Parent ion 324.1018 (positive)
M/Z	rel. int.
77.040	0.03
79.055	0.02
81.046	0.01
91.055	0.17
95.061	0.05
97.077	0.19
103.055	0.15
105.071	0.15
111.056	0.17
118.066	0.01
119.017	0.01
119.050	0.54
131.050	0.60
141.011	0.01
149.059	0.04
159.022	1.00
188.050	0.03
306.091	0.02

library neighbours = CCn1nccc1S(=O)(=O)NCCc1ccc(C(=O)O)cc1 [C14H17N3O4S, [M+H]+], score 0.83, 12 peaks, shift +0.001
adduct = [M+H]+
formula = C14H17N3O4S
fragments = 159.022 C5H7N2O2S+, 131.050 C9H7O+, 119.050 C8H7O+, 105.071 C8H9+, 103.055 C8H7+, 97.077 C5H9N2+, 95.061 C5H7N2+, 91.055 C7H7+
smiles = Cc1cnn(C)c1S(=O)(=O)NCCc1ccc(C(=O)O)cc1
instrument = Bruker timsTOF Pro 2
collision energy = 40 eV
ccs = 161.4
